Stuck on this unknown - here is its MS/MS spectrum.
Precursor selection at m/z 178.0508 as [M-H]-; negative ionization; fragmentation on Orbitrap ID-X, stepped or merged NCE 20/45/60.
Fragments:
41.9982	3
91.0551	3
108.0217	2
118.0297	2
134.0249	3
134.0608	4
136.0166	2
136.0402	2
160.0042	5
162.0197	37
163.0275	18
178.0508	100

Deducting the [M-H]- adduct from the precursor gives 178.0508 + 1.0073 = 179.0581 Da.
Even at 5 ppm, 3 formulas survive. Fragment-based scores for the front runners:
C7H11F2NS +0.3 ppm, 81%
C9H9NO3 -0.9 ppm, 94%
C4H10ClN5O +3.8 ppm, 10%
m/z 134.0608 fits C9H9NO3 (as C8H8NO-) and rules out C7H11F2NS.
The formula C9H9NO3 best accounts for the observed fragments, at -0.9 ppm and RDBE 6.
Can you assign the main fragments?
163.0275 C8H5NO3-, loss of a methyl radical (CH3)
162.0197 C8H4NO3-, loss of CH4
134.0608 C8H8NO-, loss of CO2
91.0551 C7H7-, loss of C2HNO3
Fragment-to-structure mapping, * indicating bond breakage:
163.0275 *C1NC(=O)c2cc(O)cc(O)c21
162.0197 *C1NC(=O)c2cc(O)cc(O)c21
Hence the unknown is CC1NC(=O)c2cc(O)cc(O)c21, corresponding to C9H9NO3.
Into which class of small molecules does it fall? Organoheterocyclic compounds > Isoindoles and derivatives > Isoindoles
